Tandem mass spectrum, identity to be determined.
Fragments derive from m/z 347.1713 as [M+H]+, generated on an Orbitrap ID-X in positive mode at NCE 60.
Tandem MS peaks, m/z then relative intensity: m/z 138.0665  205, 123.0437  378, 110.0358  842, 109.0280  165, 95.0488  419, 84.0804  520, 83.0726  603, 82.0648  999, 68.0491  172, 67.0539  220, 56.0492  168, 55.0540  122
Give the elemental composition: C17H22N4O4. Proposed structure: c1cc(OCC(=O)N2CCC(n3cn[nH]c3=O)CC2)ccc1OCC.
